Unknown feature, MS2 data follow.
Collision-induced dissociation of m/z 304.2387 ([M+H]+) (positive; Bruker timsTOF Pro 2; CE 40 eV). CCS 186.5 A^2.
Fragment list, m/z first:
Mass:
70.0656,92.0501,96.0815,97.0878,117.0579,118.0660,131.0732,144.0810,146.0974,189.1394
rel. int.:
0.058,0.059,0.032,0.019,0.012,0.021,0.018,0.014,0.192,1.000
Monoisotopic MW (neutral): 303.2311
Key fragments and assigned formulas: 189.1394 C12H17N2+; 146.0974 C10H12N+; 96.0815 C6H10N+; 92.0501 C6H6N+; 70.0656 C4H8N+
Which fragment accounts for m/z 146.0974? C10H12N+
Composition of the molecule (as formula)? C18H29N3O
Sum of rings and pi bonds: 6
Top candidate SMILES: CC(C)C(C)NC(=O)CN1CCC(Cc2cccnc2)CC1
